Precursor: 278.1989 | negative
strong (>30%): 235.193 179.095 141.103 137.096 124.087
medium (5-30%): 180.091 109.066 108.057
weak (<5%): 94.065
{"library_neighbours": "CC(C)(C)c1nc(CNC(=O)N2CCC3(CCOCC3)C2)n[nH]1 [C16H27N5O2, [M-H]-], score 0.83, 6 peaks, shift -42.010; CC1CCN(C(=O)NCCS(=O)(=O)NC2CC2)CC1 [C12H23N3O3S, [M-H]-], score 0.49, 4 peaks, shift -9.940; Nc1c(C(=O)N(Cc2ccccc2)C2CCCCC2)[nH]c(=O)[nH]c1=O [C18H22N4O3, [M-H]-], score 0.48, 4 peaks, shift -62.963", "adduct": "[M-H]-", "formula": "C14H25N5O", "fragments": "179.095 C8H11N4O-, 141.103 C7H13N2O-, 124.087 C6H10N3-, 109.066 C7H9O-, 108.057 C5H6N3-", "rdbe": "5", "smiles": "CC1CCCN(C(=O)NCc2n[nH]c(C(C)(C)C)n2)C1", "instrument": "Bruker timsTOF Pro 2", "collision_energy": "40 eV", "ccs": "178.6"}
